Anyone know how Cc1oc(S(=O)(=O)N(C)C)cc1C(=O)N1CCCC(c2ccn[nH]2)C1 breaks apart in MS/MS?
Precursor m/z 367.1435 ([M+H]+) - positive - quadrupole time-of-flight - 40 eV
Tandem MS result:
* 96.081, 8 = C6H10N+
* 109.029, 2 = C6H5O2+
* 124.076, 21 = C7H10NO+
* 150.103, 2 = C8H12N3+
* 152.071, 5 = C8H10NO2+
* 152.119, 4 = C8H14N3+
* 178.098, 3 = C9H12N3O+
* 216.033, 100 = C8H10NO4S+
Ion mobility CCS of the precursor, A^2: 190.6
